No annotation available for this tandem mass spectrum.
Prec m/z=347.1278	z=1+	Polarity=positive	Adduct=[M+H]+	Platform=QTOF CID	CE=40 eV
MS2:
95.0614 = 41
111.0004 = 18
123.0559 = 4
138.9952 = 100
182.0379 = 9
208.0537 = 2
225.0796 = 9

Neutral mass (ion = [M+H]+): 347.1278 - 1.0073 = 346.1205 Da.
Formula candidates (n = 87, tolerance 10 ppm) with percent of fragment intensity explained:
C10H19ClN10S +0.5 ppm, 100%
C12H16F2N6O4 +1.2 ppm, 100%
C17H19ClN4O2 +2.5 ppm, 100%
No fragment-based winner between C17H19ClN4O2 and C10H19ClN10S; C17H19ClN4O2 is assigned (+2.5 ppm, RDBE 10).
Working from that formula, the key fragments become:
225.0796 C11H14ClN2O+, loss of C6H6N2O
182.0379 C9H9ClNO+, loss of C8H11N3O
138.9952 C7H4ClO+, loss of C10H16N4O
123.0559 C6H7N2O+, loss of C11H13ClN2O
111.0004 C6H4Cl+, loss of C11H16N4O2
95.0614 C5H7N2+, loss of C12H13ClN2O2
Fragment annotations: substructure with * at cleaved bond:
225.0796 *N1CCN(C(=O)c2cccc(Cl)c2)CC1
138.9952 *C(=O)c1cccc(Cl)c1
123.0559 *C(=O)Cc1cnn(C)c1
111.0004 *c1cccc(Cl)c1
Pretty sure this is Cn1cc(CC(=O)N2CCN(C(=O)c3cccc(Cl)c3)CC2)cn1 - formula checks out as C17H19ClN4O2.
